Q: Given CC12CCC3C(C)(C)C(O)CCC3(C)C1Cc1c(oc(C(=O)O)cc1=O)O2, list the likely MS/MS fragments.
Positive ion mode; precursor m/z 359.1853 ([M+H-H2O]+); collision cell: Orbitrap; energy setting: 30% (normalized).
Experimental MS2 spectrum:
30-100%: 169.0131 [C7H5O5+]	190.1717 [C14H22+]	121.1010 [C9H13+]	135.1168 [C10H15+]	191.1795 [C14H23+]	95.0853 [C7H11+]
5-30%: 211.0603 [C10H11O5+]	359.1850 [C21H27O5+]
